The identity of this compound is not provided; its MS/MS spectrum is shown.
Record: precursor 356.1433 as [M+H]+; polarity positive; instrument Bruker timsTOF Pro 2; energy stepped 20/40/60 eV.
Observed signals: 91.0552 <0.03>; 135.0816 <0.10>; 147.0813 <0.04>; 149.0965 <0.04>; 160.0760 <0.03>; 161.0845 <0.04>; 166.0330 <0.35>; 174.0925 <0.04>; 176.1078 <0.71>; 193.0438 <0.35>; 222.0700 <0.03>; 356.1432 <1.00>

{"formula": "C19H21N3O2S", "groups": "methoxy, tertiary amine, benzene ring, thiophene, pyrimidine", "smiles": "COc1ccc2c(c1)CN(Cc1nc3sc(C)c(C)c3c(=O)[nH]1)CC2"}
